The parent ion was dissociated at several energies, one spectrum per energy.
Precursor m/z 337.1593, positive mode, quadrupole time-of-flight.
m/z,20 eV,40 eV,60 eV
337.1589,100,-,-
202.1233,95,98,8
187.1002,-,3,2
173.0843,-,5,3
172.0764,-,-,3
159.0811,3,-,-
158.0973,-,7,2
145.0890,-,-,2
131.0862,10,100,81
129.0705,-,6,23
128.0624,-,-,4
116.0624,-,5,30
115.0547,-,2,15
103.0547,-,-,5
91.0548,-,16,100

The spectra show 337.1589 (C17H25N2O3S+) as the strongest signal at low energy, with 91.0548 (C7H7+) taking its place at high energy.
{"adduct": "[M+H]+", "formula": "C17H24N2O3S", "smiles": "O=S1(=O)CCN(CCNC(=O)C2(c3ccccc3C)CC2)CC1"}
